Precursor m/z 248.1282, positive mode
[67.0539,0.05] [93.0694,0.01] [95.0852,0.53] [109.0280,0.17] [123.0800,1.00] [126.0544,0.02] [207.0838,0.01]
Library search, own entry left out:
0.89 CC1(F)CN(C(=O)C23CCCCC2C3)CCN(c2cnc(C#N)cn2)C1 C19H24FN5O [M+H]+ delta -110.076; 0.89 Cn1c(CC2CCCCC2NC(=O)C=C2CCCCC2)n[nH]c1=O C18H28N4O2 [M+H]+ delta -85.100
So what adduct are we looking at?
[M+H-H2O]+
What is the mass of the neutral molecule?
265.1314
Possible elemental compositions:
C14H19NO4 (+0.3 ppm), C12H21F2NOS (+1.1 ppm), C9H20ClN5O2 (+3.5 ppm), C11H20FNO5 (-4.0 ppm), C15H15N5 (-4.7 ppm); 8 CHNOPSFCl formulas within 5 ppm
Formula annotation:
C14H19NO4
What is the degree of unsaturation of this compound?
6
In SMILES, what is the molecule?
C1CCCCC(C(=O)O)C1NC(=O)c1ccoc1C
Instrument:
Orbitrap ID-X
Collision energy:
30% (normalized)
